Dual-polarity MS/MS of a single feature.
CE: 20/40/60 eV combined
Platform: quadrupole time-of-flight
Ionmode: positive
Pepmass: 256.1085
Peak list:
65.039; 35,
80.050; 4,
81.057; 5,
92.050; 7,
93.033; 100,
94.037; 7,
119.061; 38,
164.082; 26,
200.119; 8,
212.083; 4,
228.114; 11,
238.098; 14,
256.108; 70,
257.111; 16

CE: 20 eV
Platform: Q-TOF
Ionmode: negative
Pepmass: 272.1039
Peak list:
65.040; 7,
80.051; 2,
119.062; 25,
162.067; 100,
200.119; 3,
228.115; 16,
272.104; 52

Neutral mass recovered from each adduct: 273.1118 from 256.1085 as [M+H-H2O]+; 273.1112 from 272.1039 as [M-H]-.
1. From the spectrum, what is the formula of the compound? C14H15N3O3
2. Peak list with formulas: from the [M-H]- precursor, 228.115 C13H14N3O-, 162.067 C8H8N3O-, 119.062 C7H7N2-, 65.040 C5H5-
3. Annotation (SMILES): n1c(C(=O)NC2CC3(C(=O)O)CC23)ccnc1C1CC1
